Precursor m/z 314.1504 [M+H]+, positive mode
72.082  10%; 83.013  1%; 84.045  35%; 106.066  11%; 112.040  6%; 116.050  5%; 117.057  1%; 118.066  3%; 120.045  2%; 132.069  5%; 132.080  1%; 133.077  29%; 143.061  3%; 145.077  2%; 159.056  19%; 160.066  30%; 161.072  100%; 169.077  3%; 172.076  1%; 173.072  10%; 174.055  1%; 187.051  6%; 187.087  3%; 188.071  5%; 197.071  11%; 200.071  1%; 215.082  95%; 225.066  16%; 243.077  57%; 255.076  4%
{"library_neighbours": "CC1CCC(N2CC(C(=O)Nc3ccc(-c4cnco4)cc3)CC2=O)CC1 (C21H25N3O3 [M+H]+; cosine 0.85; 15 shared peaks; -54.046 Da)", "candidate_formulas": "C17H19N3O3 (+1.5 ppm), C11H21F2N3O5 (-5.8 ppm), C14H23N3O3S (-9.2 ppm); 34 CHNOPSFCl formulas within 10 ppm", "formula": "C17H19N3O3", "precursor_ion": "C17H20N3O3+", "fragments": "243.077 C13H11N2O3+, 215.082 C12H11N2O2+, 161.072 C9H9N2O+, 160.066 C9H8N2O+, 84.045 C4H6NO+", "groups": "amide, lactam, benzene ring", "smiles": "CC(C)N1CC(C(=O)Nc2ccc(-c3cnco3)cc2)CC1=O", "name": "N-[4-(1,3-oxazol-5-yl)phenyl]-5-oxo-1-(propan-2-yl)pyrrolidine-3-carboxamide", "instrument": "Bruker timsTOF Pro 2", "collision_energy": "40 eV", "ccs": "184.1"}
